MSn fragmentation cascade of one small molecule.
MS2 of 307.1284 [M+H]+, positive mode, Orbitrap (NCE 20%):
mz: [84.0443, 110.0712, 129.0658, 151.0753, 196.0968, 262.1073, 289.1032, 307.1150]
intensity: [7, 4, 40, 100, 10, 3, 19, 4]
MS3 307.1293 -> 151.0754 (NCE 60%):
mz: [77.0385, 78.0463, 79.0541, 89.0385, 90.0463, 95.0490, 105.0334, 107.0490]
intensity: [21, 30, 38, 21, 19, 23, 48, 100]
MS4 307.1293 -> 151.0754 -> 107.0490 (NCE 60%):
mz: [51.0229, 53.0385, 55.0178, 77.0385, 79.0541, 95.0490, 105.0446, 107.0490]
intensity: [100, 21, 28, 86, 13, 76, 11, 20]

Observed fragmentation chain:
C15H19N2O5+ -(C6H8N2O3)-> C9H11O2+ -(C2H4O)-> C7H7O+
- Top-ranked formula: C15H18N2O5
- Structure, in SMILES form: COc1ccc(CC(=O)NC2CCC(=O)NC2=O)cc1OC
